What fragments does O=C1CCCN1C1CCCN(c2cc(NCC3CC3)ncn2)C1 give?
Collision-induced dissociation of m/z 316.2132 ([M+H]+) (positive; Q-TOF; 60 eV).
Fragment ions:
81.0454:11[C4H5N2+] 84.0816:11[C5H10N+] 108.0564:11[C5H6N3+] 121.0770:11[C7H9N2+] 122.0721:15[C6H8N3+] 123.0673:53[C5H7N4+] 133.0763:11[C8H9N2+] 135.0671:25[C6H7N4+] 147.0683:10[C7H7N4+] 148.0880:11[C8H10N3+] 149.0835:100[C7H9N4+] 150.1033:69[C8H12N3+] 173.0831:8[C9H9N4+] 175.0991:24[C9H11N4+] 177.1145:93[C9H13N4+] 189.1143:29[C10H13N4+] 201.1145:9[C11H13N4+] 203.1295:38[C11H15N4+] 231.1617:16[C13H19N4+]
CCS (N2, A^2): 178.5
